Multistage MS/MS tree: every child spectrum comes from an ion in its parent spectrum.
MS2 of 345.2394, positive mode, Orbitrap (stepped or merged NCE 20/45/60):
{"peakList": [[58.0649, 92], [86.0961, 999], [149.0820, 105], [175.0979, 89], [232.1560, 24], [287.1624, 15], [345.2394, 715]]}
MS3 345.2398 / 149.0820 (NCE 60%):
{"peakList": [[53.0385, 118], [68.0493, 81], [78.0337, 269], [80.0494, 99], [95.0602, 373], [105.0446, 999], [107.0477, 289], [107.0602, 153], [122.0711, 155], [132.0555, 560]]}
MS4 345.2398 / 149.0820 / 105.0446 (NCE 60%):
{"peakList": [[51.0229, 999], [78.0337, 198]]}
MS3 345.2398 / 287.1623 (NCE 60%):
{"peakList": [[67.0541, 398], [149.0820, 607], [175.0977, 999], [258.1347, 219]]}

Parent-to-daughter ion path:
C18H29N6O+, minus C11H20N2O gives C7H9N4+, minus CH4N2 gives C6H5N2+
C18H29N6O+, minus C4H10 gives C14H19N6O+
- Ionization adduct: [M+H]+
- From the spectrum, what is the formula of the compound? C18H28N6O
- Output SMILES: CCN(CC)CC(=O)NCC1CC(Nc2ncnc3cc(C)[nH]c23)C1
